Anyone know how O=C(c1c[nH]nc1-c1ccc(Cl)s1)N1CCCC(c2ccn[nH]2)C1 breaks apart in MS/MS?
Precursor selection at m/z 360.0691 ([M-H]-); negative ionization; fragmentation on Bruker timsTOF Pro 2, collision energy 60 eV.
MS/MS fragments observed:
197.059 31
186.996 162
174.995 66
172.982 377
150.103 999
148.088 43
148.011 217
118.995 243
117.990 26
116.980 330
105.976 532
81.045 428
CCS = 193.3
